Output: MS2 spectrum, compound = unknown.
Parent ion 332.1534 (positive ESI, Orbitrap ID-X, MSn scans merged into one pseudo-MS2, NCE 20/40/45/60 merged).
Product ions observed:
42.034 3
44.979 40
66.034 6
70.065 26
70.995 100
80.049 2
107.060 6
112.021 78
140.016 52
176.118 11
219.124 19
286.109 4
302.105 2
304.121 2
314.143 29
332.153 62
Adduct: [M+H]+
Neutral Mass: 331.1467
Precursor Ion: C16H22N5OS+
Fragments: 314.143 C16H20N5S+; 140.016 C6H6NOS+; 112.021 C5H6NS+
Neutral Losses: H2O (water) to 314.143
Diagnostic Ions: 70.065 = pyrrolinium (proline/pyrrolidine immonium)
Formula: C16H21N5OS
Rdbe: 9
Groups: amide; pyrrolidine; thiazole; pyrimidine
Smiles: Cc1cc(N2CCCC2)nc(CNC(=O)c2sc(C)nc2C)n1
